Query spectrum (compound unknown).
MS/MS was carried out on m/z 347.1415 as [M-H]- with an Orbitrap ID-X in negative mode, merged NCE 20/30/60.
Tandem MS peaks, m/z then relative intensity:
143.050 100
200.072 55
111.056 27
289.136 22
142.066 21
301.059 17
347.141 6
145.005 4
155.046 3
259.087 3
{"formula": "C21H20N2O3", "smiles": "C(=NNC(=O)COc1ccc2ccccc2c1)c1cccc(OCC)c1"}
